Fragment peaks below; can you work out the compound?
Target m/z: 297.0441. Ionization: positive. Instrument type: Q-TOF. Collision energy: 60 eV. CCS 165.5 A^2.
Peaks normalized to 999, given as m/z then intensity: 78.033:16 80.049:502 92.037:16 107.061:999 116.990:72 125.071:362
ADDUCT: [M+H]+
FORMULA: C13H10ClFN2O3
SMILES: Cc1cc(NC(=O)c2cc(F)cc(Cl)c2O)c[nH]c1=O
